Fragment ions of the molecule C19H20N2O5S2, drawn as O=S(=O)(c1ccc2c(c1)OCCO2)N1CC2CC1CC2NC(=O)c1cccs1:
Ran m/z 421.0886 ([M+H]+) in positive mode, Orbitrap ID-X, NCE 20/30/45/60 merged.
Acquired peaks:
m/z 107.0127 4 <C6H3O2+> / 110.9898 100 <C5H3OS+> / 128.0164 4 <C5H6NOS+> / 138.0371 3 <C7H8NS+> / 151.0390 6 / 153.0546 7 / 163.0503 25 / 199.0060 31 <C8H7O4S+> / 228.0326 7 <C9H10NO4S+> / 268.0641 3 <C12H14NO4S+> / 421.0883 53 <C19H21N2O5S2+>.
